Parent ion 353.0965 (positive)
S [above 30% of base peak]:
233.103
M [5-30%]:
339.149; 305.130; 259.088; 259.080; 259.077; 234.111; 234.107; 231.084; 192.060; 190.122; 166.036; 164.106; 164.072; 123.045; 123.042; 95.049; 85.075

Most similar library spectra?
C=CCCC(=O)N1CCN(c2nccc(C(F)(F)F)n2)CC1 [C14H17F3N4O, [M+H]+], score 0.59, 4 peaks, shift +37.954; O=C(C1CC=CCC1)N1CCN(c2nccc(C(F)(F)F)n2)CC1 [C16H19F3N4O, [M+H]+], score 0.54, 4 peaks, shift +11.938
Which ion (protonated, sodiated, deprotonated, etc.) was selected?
[M+H]+
So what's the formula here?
C16H17FN2O4S
Key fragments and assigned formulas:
123.042 C7H7O2+; 95.049 C6H7O+
What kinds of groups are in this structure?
carboxylic acid, nitrile, sulfonamide, benzene ring, pyrrolidine, aryl fluoride
Record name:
2-[(2-cyano-4-fluorophenyl)methanesulfonyl]-octahydrocyclopenta[c]pyrrole-1-carboxylic acid
Any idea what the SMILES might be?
N#Cc1cc(F)ccc1CS(=O)(=O)N1CC2CCCC2C1C(=O)O
Instrument:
Bruker timsTOF Pro 2
Which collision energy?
20 eV
Collision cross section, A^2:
182.6
